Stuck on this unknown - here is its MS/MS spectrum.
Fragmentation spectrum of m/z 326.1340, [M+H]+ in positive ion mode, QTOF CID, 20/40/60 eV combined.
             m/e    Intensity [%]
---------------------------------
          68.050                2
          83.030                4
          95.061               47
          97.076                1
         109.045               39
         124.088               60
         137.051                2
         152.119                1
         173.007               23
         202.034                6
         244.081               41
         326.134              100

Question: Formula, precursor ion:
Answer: C15H21FN3O2S+
Question: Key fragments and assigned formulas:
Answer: 244.081 C11H15FNO2S+; 109.045 C7H6F+; 95.061 C5H7N2+
Question: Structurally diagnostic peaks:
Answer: 109.045 = fluorobenzyl
Question: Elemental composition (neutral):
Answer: C15H20FN3O2S
Question: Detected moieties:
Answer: sulfonamide; benzene ring; pyrazole; aryl fluoride
Question: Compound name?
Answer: 3-fluoro-5-methyl-N-[(1-methyl-1H-pyrazol-4-yl)methyl]-N-propylbenzene-1-sulfonamide
Question: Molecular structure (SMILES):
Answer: CCCN(Cc1cnn(C)c1)S(=O)(=O)c1cc(C)cc(F)c1
